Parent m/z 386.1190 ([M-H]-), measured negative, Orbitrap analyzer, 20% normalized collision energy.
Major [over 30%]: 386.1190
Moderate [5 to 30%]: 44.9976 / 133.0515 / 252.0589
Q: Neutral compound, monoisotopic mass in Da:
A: 387.1262
Q: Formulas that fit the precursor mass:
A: C19H19ClFN5O (+0.2 ppm), C11H22F5N3O4S (+3.0 ppm), C10H26N7O3PS2 (-3.5 ppm), C18H23ClFNO5 (+3.6 ppm), C22H17F4NO (+4.3 ppm); 61 CHNOPSFCl formulas within 5 ppm
Q: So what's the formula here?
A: C19H19ClFN5O
Q: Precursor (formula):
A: C19H18ClFN5O-
Q: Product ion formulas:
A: 133.0515 C6H5N4-
Q: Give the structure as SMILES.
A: O=C(NCc1ccc(F)c(Cl)c1)C1CCN(c2nnc3ccccn23)CC1
Q: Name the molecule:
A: N-[(3-CHLORO-4-FLUOROPHENYL)METHYL]-1-{[1,2,4]TRIAZOLO[4,3-A]PYRIDIN-3-YL}PIPERIDINE-4-CARBOXAMIDE
